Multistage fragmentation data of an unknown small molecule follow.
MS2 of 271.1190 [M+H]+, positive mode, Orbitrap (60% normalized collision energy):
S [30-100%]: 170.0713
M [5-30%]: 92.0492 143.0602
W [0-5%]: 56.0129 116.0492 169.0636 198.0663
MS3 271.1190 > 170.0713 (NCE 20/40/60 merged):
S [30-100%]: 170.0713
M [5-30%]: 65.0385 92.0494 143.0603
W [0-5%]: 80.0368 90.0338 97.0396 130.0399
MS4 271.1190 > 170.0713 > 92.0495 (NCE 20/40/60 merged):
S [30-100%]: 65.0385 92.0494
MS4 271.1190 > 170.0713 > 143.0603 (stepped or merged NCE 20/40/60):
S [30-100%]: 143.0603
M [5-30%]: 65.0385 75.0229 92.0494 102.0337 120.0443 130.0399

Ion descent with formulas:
C14H15N4O2+ -(C4H7NO2)-> C10H8N3+ -(C4H2N2)-> C6H6N+
C14H15N4O2+ -(C4H7NO2)-> C10H8N3+ -(CHN)-> C9H7N2+
1. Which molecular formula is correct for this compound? C14H14N4O2
2. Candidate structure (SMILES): O=C(c1cccc(Nc2ncccn2)c1)N1CC(O)C1
